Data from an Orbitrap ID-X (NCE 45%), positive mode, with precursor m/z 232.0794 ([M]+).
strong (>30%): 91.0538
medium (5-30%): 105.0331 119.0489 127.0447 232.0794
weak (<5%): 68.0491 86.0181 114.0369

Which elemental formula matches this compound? C13H14NOS+
MS2 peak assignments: 127.0447 C6H9NS+; 119.0489 C8H7O+; 105.0331 C7H5O+; 91.0538 C7H7+
Peaks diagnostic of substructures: 105.0331 = benzoyl
What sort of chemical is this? Organooxygen compounds / Carbonyl compounds
Substructures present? ketone; benzene ring; thiazole
Identify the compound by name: Alagebrium
Can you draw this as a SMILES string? Cc1sc[n+](CC(=O)c2ccccc2)c1C
